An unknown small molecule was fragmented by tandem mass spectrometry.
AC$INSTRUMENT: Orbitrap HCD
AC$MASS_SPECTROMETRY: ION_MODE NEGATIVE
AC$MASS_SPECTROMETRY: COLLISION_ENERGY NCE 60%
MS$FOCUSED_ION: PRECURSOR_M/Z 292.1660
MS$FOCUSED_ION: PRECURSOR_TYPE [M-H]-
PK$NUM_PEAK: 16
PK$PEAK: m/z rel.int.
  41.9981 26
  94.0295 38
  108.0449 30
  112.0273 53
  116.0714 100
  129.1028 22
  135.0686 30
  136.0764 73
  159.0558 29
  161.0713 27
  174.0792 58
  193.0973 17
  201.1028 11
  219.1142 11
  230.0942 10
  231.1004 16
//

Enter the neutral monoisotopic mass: 293.1739
Parent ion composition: C15H22N3O3-
For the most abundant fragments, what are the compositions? 174.0792 C10H10N2O-; 161.0713 C9H9N2O-; 159.0558 C9H7N2O-; 136.0764 C8H10NO-; 135.0686 C8H9NO-; 112.0273 C4H4N2O2-; 108.0449 C6H6NO-; 94.0295 C5H4NO-
Write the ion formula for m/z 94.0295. C5H4NO-
Going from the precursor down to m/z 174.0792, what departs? C5H12NO2
Notable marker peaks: 41.9981 = cyanate
Formula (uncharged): C15H23N3O3
rdbe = 6
Moieties: amide, pyridine
Report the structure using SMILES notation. CNC(=O)C(NC(=O)c1ccc(C(C)C)[nH]c1=O)C(C)C
